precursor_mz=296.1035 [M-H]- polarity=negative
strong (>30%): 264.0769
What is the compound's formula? C16H15N3O3. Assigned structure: COC(=O)c1[nH]ncc1NC(=O)c1ccc2c(c1)CCC=C2. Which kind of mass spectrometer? Orbitrap ID-X. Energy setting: stepped or merged NCE 20/30/60.
